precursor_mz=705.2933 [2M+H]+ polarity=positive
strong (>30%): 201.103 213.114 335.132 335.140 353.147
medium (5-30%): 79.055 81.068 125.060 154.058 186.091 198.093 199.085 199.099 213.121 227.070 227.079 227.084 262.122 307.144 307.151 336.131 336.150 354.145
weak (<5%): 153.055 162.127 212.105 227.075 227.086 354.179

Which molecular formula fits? C20H20N2O4. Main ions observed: 335.140 C20H19N2O3+, 201.103 C12H13N2O+, 199.085 C12H11N2O+. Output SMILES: Cc1cc(NC(=O)C2CC=CCC2C(=O)O)ccc1Oc1cccnc1. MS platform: Bruker timsTOF Pro 2. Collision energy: 60 eV. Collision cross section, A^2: 253.2.
